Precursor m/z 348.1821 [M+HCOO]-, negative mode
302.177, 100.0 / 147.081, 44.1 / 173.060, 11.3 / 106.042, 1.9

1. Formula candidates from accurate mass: C18H25NO3 (+1.5 ppm), C16H27F2NS (+2.2 ppm), C8H23F2N7O3 (+2.8 ppm), C13H25F4NO2 (+5.8 ppm), C16H22FN5 (-6.7 ppm); 12 CHNOPSFCl formulas within 10 ppm
2. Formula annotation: C18H25NO3
3. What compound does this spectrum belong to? 2-(3,4-dihydro-2H-1-benzopyran-4-yl)-N-[(1-hydroxycyclohexyl)methyl]acetamide
4. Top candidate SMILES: O=C(CC1CCOc2ccccc21)NCC1(O)CCCCC1
5. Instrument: Bruker timsTOF Pro 2
6. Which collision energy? stepped 20/40/60 eV
7. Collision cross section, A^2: 185.8
